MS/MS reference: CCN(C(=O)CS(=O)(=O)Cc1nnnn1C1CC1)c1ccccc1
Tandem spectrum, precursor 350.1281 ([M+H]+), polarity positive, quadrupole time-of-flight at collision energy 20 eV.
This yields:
'95.061' '0.97'
'120.045' '0.27' <C7H6NO+>
'122.097' '0.42' <C8H12N+>
'148.077' '1.00' <C9H10NO+>
'176.108' '0.21'
'229.039' '0.52'
'267.080' '0.38'
'350.129' '0.76' <C15H20N5O3S+>
